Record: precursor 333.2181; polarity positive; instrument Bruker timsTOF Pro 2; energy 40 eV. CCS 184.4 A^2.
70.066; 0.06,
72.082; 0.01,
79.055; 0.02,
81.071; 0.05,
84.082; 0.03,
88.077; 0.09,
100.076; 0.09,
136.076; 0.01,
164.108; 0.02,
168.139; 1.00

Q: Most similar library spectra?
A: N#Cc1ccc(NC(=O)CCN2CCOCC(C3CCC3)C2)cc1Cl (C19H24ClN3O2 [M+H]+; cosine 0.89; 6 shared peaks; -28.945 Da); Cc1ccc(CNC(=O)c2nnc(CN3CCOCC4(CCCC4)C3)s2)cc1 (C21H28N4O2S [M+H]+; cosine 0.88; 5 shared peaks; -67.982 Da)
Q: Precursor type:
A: [M+H]+
Q: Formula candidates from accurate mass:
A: C12H28N8OS (+0.4 ppm), C19H28N2O3 (+2.5 ppm), C19H28F4 (-5.7 ppm); 19 CHNOPSFCl formulas within 10 ppm
Q: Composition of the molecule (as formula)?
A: C19H28N2O3
Q: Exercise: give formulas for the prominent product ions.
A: 168.139 C10H18NO+; 100.076 C5H10NO+; 88.077 C4H10NO+; 81.071 C6H9+; 70.066 C4H8N+
Q: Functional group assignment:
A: amide; tertiary amine; benzene ring
Q: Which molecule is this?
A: N-(2-ethoxyphenyl)-2-{6-oxa-9-azaspiro[3.6]decan-9-yl}propanamide
Q: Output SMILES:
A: N(C(=O)C(C)N1CCOCC2(CCC2)C1)c1ccccc1OCC
